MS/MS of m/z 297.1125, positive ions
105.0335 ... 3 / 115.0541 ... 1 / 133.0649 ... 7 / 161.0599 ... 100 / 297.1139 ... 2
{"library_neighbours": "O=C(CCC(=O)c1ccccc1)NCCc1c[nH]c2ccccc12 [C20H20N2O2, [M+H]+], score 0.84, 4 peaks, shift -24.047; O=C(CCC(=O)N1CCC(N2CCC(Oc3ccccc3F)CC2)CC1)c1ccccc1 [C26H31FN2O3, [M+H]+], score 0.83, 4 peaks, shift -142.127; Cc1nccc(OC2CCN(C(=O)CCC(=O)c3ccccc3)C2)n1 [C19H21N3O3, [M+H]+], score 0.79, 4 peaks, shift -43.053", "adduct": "[M+H]+", "candidate_formulas": "C9H18FN4O4P (+0.9 ppm), C18H16O4 (+1.2 ppm), C15H17FO5 (-2.6 ppm); 19 CHNOPSFCl formulas within 5 ppm", "formula": "C18H16O4", "fragments": "161.0599 C10H9O2+; 133.0649 C9H9O+", "smiles": "O=C(CCC(=O)c1ccc2c(c1)OCCO2)c1ccccc1", "name": "Dalosirvat", "instrument": "Orbitrap ID-X", "collision_energy": "NCE 20"}
